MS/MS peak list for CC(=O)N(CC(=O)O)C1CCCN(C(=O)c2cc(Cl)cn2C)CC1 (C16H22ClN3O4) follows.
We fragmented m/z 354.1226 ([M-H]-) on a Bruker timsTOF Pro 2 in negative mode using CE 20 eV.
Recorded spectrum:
312.1114 100
354.1218 89
310.1329 23
268.1231 7
195.1138 6
114.0118 3
237.0799 2
Collision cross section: 193.0
